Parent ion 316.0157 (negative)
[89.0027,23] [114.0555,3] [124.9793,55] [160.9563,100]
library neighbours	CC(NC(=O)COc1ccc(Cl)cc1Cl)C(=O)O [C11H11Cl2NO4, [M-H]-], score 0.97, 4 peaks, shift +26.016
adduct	[M-H]-
formula	C13H13Cl2NO4
precursor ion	C13H12Cl2NO4-
rdbe	7
smiles	O=C(COc1ccc(Cl)cc1Cl)NC(C(=O)O)C1CC1
instrument	Bruker timsTOF Pro 2
collision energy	60 eV
ccs	241.6
